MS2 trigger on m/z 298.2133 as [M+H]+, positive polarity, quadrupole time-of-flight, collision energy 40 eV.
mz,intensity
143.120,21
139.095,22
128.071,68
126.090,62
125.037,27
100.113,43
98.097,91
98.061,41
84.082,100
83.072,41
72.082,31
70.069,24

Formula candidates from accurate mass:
C8H27N9OS (+0.3 ppm), C15H27N3O3 (+2.6 ppm), C9H28N7O2P (+6.1 ppm), C10H25F2N7O (-9.6 ppm); 11 CHNOPSFCl formulas within 10 ppm
State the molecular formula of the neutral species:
C15H27N3O3
Write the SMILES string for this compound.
CCOC(=O)N1CCC(NC(=O)N(CC)CC2CC2)CC1
